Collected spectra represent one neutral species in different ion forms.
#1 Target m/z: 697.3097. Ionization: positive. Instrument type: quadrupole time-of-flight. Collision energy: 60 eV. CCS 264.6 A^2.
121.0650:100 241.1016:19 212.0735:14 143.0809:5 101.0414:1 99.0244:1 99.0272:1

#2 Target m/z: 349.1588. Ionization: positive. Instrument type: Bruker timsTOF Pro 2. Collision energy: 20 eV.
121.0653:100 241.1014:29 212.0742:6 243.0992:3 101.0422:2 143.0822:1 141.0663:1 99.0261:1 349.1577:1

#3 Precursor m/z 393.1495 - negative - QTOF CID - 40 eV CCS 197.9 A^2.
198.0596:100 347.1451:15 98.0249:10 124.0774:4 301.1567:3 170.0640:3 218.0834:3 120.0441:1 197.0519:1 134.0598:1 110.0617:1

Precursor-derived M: 348.1512 from 697.3097 as [2M+H]+, 348.1515 from 349.1588 as [M+H]+, 348.1513 from 393.1495 as [M+HCOO]-.
Which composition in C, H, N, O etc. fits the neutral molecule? C18H24N2O3S. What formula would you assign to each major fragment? from the [M+H]+ precursor, 241.1014 C11H17N2O2S+, 212.0742 C10H14NO2S+, 121.0653 C8H9O+. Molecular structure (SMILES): COc1ccc(CN2CC(C(=O)NC3CCSCC3)CC2=O)cc1.
